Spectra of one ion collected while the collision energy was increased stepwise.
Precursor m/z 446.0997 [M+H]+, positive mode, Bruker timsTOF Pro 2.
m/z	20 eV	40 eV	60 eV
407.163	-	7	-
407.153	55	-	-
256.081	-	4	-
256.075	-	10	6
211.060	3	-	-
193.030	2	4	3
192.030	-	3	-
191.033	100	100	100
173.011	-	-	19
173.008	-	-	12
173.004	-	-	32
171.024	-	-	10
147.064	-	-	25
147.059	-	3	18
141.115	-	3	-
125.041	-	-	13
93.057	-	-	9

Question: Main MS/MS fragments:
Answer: 256.075 C10H14N3O3S+, 191.033 C11H8FS+
Question: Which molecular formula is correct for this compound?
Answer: C21H20FN3O3S2
Question: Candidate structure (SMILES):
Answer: NS(=O)(=O)c1ccc2c(c1)CCN2CC(=O)NC(c1ccc(F)cc1)c1cccs1
